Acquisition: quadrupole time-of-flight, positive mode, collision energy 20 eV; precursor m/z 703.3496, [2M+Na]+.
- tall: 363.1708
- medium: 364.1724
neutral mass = 340.1798
formula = C17H25FN2O4
